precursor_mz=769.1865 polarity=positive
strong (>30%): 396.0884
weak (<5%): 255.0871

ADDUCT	[2M+Na]+
FORMULA	C19H19NO5S
INSTRUMENT	Bruker timsTOF Pro 2
COLLISION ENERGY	60 eV
CCS	251.6
